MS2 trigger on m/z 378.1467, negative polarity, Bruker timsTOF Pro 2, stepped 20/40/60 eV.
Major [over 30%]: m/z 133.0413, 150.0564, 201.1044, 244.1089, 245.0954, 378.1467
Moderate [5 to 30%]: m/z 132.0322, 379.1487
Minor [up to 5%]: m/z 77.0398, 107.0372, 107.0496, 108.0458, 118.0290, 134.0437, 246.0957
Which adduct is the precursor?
[M-H]-
Give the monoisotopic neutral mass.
379.1532
Elemental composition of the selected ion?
C21H20N3O4-
Identify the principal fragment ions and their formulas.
244.1089 C13H14N3O2-; 201.1044 C12H13N2O-; 150.0564 C8H8NO2-; 133.0413 C7H5N2O-; 107.0372 C6H5NO-
Fragment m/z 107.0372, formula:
C6H5NO-
Proposed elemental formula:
C21H21N3O4
Predicted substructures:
ester; amide; aniline nitrogen; benzene ring; piperidine
Structure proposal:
NC(=O)C(OC(=O)C1CCN(c2nc3ccccc3o2)CC1)c1ccccc1
